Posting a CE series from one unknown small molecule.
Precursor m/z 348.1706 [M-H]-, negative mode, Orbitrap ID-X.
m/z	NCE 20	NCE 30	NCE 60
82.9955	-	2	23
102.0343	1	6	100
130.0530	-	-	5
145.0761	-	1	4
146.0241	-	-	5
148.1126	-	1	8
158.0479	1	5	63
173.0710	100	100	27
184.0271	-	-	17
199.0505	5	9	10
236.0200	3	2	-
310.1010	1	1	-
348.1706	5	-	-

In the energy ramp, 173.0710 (C10H9N2O-) starts as the base peak and 102.0343 (C7H4N-) ends as it.
fragments: 184.0271 C10H4N2O2-; 173.0710 C10H9N2O-; 158.0479 C9H6N2O-; 102.0343 C7H4N-
formula: C21H23N3O2
smiles: Cn1nc(CC(=O)Nc2ccc(CCCC)cc2)c2ccccc2c1=O
name: N-(4-butylphenyl)-2-(3-methyl-4-oxo-3,4-dihydrophthalazin-1-yl)acetamide
